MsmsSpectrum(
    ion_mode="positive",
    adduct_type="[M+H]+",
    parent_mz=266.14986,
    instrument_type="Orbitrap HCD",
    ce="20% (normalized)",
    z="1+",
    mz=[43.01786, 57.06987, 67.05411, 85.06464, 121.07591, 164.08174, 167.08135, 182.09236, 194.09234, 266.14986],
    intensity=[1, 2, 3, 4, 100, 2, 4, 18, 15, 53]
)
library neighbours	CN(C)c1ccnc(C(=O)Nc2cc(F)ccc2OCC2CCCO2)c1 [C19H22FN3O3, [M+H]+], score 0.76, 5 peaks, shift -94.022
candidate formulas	C13H19N3O3 (-0.2 ppm), C8H20ClN7O (+3.0 ppm), C10H20FN3O4 (-4.5 ppm); 5 CHNOPSFCl formulas within 5 ppm
formula	C13H19N3O3
fragments	194.09234 C9H12N3O2+; 182.09236 C8H12N3O2+; 121.07591 C7H9N2+; 85.06464 C5H9O+; 67.05411 C5H7+
rdbe	6
smiles	O=C(NOC1CCOCC1)C1CCCc2ccnn21
